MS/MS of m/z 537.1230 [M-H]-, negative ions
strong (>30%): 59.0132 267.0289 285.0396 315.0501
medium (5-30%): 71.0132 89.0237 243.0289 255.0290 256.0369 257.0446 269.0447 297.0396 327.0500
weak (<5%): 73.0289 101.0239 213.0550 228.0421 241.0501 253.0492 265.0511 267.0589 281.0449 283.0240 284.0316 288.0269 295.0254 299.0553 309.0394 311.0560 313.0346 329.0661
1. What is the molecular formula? C24H26O14
2. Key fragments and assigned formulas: 315.0501 C16H11O7-, 285.0396 C15H9O6-, 267.0289 C15H7O5-, 256.0369 C14H8O5-, 59.0132 C2H3O2-
3. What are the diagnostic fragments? 59.0132 = acetate or sugar cross-ring ion
4. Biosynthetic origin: Shikimates and Phenylpropanoids; Xanthones
5. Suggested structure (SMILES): O=c1c2cc(O)ccc2oc2cc(O)c(C3OC(CO)C(O)C(O)C3OC3OCC(O)(CO)C3O)c(O)c12
6. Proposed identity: Sibiricaxanthone B
7. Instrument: Orbitrap ID-X
8. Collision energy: NCE 60%
